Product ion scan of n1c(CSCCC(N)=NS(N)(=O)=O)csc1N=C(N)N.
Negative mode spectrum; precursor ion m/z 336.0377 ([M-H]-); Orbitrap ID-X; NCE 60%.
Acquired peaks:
[m/z 111.002 | y 0.182 / m/z 103.033 | y 0.084 / m/z 94.992 | y 1.000 / m/z 83.036 | y 0.034 / m/z 78.973 | y 0.028 / m/z 77.965 | y 0.354 / m/z 58.996 | y 0.032 / m/z 57.975 | y 0.110]
